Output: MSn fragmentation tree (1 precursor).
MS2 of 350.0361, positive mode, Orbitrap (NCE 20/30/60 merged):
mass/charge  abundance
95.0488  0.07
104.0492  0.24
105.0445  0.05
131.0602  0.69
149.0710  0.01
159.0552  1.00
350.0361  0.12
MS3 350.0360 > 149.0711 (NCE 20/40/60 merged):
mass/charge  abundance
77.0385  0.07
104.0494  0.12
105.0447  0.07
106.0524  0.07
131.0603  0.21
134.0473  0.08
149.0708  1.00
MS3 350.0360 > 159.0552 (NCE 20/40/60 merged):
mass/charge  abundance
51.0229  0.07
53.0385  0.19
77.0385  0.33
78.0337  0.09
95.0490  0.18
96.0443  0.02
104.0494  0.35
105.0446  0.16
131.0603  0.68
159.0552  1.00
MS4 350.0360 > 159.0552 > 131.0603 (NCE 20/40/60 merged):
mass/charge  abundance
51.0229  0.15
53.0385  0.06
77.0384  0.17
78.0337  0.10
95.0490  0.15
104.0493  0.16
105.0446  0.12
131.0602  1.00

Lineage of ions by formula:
C15H13ClN3O3S+ -(C6H6ClNO2S)-> C9H7N2O+ -(CO)-> C8H7N2+
{"adduct": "[M+H]+", "formula": "C15H12ClN3O3S", "smiles": "O=S(=O)(NCc1nccnc1-c1ccco1)c1ccccc1Cl"}
